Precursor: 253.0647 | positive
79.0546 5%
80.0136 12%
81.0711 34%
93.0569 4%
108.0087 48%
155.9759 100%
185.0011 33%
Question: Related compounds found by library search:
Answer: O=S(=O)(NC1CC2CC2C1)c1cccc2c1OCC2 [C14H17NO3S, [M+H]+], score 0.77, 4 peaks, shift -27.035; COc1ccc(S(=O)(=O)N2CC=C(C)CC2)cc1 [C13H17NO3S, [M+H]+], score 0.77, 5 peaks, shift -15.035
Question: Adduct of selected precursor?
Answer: [M+H-H2O]+
Question: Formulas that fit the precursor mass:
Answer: C11H14N2O4S (+2.1 ppm), C8H15FN2O5S (-2.2 ppm), C7H13F2N4O3P (-5.0 ppm); 38 CHNOPSFCl formulas within 10 ppm
Question: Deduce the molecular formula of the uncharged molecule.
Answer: C11H14N2O4S
Question: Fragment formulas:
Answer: 185.0011 C6H5N2O3S+; 155.9759 C5H2NO3S+; 81.0711 C6H9+
Question: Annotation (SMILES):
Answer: N#Cc1ccc(S(=O)(=O)NCC2(O)CCCC2)o1
Question: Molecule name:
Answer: 5-cyano-N-[(1-hydroxycyclopentyl)methyl]furan-2-sulfonamide
Question: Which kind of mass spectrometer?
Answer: Bruker timsTOF Pro 2
Question: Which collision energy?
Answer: stepped 20/40/60 eV
Question: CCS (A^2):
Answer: 157.3
